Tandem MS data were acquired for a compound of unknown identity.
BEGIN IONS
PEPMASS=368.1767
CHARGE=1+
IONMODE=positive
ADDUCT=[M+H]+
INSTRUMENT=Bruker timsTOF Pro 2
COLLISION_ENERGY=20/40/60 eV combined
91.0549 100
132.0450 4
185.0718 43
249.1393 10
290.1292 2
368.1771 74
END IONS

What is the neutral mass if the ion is [M+H]+? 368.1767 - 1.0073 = 367.1694 Da.
10 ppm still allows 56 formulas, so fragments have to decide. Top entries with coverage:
C21H22FN3O2 -0.5 ppm, 100%
C16H23ClFN7 +1.8 ppm, 100%
C24H21N3O +2.6 ppm, 100%
C14H19F2N9O +3.7 ppm, 100%
C16H25N5O3S +4.4 ppm, 100%
Result: C24H21N3O (+2.6 ppm, RDBE 16). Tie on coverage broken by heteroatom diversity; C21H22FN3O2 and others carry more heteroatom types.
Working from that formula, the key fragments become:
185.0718 C11H9N2O+, loss of C13H13N
132.0450 C8H6NO+, loss of C16H16N2
91.0549 C7H7+, loss of C17H15N3O; benzyl/tropylium
Bond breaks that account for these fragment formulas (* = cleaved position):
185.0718 *C(=O)c1cnn(Cc2ccccc2)c1
132.0450 *Cc1ccccc1NC(*)=O
The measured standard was 1-benzyl-N-(2-benzylphenyl)-1H-pyrazole-4-carboxamide (C24H21N3O), SMILES c1cccc(Cn2cc(C(=O)Nc3ccccc3Cc3ccccc3)cn2)c1.
A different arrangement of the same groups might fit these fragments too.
